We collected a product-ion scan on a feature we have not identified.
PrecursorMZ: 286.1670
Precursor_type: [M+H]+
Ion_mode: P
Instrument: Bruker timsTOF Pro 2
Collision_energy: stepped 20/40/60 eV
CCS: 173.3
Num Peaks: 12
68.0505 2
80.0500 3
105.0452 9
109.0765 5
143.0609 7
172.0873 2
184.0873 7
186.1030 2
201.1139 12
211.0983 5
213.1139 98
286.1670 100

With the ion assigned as [M+H]+, the free molecule has mass 286.1670 - 1.0073 = 285.1597.
There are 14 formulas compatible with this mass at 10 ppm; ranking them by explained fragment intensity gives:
C15H19N5O +2.7 ppm, 98%
C10H19F4N5 +7.2 ppm, 82%
C11H24FNO6 +3.4 ppm, 68%
C12H20FN5O2 -1.3 ppm, 11%
C13H24N3O2P -3.1 ppm, 11%
Chosen: C15H19N5O. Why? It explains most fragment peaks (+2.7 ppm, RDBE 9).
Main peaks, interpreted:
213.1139 C12H13N4+, loss of C3H7NO
211.0983 C12H11N4+, loss of C3H9NO
201.1139 C11H13N4+, loss of C4H7NO
184.0873 C11H10N3+, loss of C4H10N2O
105.0452 C6H5N2+, loss of C9H15N3O
Correct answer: CNC(=O)CCNc1nc(-c2ccncc2)nc(C)c1C with formula C15H19N5O
